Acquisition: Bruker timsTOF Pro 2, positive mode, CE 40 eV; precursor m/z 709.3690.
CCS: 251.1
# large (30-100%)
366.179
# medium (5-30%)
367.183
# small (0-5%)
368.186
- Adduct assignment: [2M+Na]+
- Formula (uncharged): C19H25N3O3
- What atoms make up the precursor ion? C38H50N6NaO6+
- Write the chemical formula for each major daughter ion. 366.179 C19H25N3NaO3+
